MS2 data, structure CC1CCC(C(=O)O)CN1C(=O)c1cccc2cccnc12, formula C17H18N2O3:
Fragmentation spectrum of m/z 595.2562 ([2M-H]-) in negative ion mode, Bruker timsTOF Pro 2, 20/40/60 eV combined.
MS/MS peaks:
<peaks>
[128.050 20];
[253.123 4];
[253.135 13];
[297.124 100]
</peaks>
CCS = 233.9
